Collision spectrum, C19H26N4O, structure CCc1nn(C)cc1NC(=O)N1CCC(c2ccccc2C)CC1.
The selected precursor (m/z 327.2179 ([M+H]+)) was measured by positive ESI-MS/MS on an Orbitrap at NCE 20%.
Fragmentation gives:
68.0494 (3, C4H6N+), 105.0697 (6, C8H9+), 152.0818 (100, C7H10N3O+), 176.1435 (50, C12H18N+), 202.1229 (2, C13H16NO+), 327.2180 (33, C19H27N4O+)
